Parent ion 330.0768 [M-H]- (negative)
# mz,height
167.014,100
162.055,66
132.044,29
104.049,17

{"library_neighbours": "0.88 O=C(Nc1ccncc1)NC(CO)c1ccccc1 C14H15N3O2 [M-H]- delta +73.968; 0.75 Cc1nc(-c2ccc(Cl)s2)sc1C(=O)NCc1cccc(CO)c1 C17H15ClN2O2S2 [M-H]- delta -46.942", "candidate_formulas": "C20H13NO4 (-1.2 ppm), C15H14ClN5O2 (+1.4 ppm), C9H15F6NO5 (-4.1 ppm), C10H20ClFN3O4P (-7.0 ppm), C14H15F2NO6 (-8.1 ppm); 74 CHNOPSFCl formulas within 10 ppm", "formula": "C15H14ClN5O2", "fragments": "132.044 C8H6NO-, 104.049 C7H6N-", "smiles": "O=C(Nc1nc2ccc(Cl)cn2n1)NC(CO)c1ccccc1", "instrument": "Bruker timsTOF Pro 2", "collision_energy": "20 eV", "ccs": "181.2"}
